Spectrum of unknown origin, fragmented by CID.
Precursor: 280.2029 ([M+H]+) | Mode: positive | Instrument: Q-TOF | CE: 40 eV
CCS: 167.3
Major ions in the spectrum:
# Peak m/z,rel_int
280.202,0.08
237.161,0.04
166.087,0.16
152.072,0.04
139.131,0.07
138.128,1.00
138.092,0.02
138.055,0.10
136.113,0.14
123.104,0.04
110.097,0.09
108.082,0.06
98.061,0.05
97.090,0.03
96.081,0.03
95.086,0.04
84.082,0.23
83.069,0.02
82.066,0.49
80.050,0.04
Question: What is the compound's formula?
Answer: C15H25N3O2
Question: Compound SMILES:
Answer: C=C(C)CN1CCC(NC(=O)C2CC(=O)N(C)C2)CC1
